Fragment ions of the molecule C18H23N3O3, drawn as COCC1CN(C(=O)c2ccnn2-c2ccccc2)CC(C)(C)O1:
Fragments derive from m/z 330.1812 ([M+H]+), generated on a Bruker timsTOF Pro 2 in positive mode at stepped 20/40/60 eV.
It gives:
89.039 ... 0.07; 116.050 ... 0.20 = C8H6N+; 142.053 ... 0.06 = C9H6N2+; 144.045 ... 0.06; 145.041 ... 0.04 = C8H5N2O+; 171.056 ... 1.00 = C10H7N2O+; 298.156 ... 0.06 = C17H20N3O2+; 330.182 ... 0.94 = C18H24N3O3+
